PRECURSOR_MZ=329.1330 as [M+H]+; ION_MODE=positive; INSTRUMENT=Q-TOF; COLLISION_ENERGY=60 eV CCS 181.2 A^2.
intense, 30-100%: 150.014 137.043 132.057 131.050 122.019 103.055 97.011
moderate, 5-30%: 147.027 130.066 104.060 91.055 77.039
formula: C18H20N2O2S
groups: amide, benzene ring, thiophene
smiles: CNC(=O)c1cccc(NC(=O)C2CC2c2ccc(C)s2)c1C
